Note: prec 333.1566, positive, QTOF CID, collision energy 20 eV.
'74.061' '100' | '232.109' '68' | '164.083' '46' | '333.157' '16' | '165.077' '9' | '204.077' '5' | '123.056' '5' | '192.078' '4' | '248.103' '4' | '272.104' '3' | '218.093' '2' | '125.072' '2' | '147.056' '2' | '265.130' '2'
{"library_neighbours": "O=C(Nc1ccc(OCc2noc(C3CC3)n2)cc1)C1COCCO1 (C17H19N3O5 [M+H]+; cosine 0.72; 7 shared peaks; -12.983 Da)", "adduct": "[M+H]+", "candidate_formulas": "C8H22ClFN8O3 (+1.7 ppm), C16H20N4O4 (+2.6 ppm), C14H28ClF2O2P (+2.9 ppm), C16H20F4N2O (-5.6 ppm), C16H21ClN6 (-6.9 ppm); 49 CHNOPSFCl formulas within 10 ppm", "formula": "C16H20N4O4", "fragments": "232.109 C12H14N3O2+, 204.077 C10H10N3O2+, 164.083 C8H10N3O+, 123.056 C6H7N2O+, 74.061 C3H8NO+", "smiles": "COCC(N)C(=O)Nc1ccc(OCc2noc(C3CC3)n2)cc1", "name": "2-amino-N-{4-[(5-cyclopropyl-1,2,4-oxadiazol-3-yl)methoxy]phenyl}-3-methoxypropanamide"}
